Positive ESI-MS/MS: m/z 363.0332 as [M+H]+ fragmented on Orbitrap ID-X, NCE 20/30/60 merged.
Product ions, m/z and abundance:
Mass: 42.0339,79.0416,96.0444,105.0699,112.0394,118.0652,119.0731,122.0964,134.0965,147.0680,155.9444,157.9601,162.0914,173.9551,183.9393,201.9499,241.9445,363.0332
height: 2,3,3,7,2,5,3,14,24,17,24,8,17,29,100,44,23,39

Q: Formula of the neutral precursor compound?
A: C16H15BrN2O3
Q: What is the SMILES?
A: Cc1cccc(N(C)C(=O)COC(=O)c2cncc(Br)c2)c1
Q: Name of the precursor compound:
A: [methyl(3-methylphenyl)carbamoyl]methyl 5-bromopyridine-3-carboxylate
